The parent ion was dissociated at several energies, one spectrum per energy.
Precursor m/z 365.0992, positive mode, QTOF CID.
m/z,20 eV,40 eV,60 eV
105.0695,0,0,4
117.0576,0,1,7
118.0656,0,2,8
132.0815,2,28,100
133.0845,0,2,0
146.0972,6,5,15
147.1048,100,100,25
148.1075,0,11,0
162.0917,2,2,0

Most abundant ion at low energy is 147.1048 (C10H13N+); at high energy it is 132.0815 (C9H10N+).
Q: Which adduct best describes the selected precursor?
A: [M+H]+
Q: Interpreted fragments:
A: 147.1048 C10H13N+, 146.0972 C10H12N+, 132.0815 C9H10N+
Q: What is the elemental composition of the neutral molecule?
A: C17H20N2O3S2
Q: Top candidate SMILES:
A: CCc1cccc2c1N(S(=O)(=O)c1ccc(CNC(C)=O)s1)CC2
Q: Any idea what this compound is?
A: N-({5-[(7-ethyl-2,3-dihydro-1H-indol-1-yl)sulfonyl]thiophen-2-yl}methyl)acetamide
